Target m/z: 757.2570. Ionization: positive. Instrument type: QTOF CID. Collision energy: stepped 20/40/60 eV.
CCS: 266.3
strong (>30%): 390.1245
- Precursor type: [2M+Na]+
- Exact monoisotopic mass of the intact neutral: 367.1344
- What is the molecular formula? C17H19F2N3O4
- Precursor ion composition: C34H38F4N6NaO8+
